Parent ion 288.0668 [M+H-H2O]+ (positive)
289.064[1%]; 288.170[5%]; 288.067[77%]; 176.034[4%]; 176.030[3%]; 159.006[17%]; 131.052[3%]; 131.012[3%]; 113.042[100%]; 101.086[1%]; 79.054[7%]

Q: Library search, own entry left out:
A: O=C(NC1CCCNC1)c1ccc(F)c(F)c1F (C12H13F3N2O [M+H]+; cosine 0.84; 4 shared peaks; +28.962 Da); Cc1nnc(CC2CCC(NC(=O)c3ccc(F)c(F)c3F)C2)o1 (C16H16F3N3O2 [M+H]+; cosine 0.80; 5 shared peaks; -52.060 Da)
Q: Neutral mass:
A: 305.0697
Q: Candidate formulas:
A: C13H14F3NO2S (+1.2 ppm), C10H16ClN5O2S (-4.0 ppm), C13H17F2NOS2 (-6.1 ppm); 59 CHNOPSFCl formulas within 10 ppm
Q: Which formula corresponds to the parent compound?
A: C13H14F3NO2S
Q: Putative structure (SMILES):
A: O=C(NCC1(O)CCSCC1)c1c(F)ccc(F)c1F
Q: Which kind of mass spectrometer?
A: Bruker timsTOF Pro 2
Q: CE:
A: 20 eV
Q: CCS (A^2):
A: 162.4
